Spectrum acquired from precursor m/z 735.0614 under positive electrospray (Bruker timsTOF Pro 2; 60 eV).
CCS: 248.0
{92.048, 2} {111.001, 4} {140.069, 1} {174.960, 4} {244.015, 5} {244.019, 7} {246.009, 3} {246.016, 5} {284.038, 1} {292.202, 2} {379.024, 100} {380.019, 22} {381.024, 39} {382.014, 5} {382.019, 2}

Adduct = [2M+Na]+
Neutral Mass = 356.0346
Formula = C13H13ClN4O4S
Smiles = O=S(=O)(c1cccc(Cl)c1)N1CCCC1c1nc(C(N)=O)no1
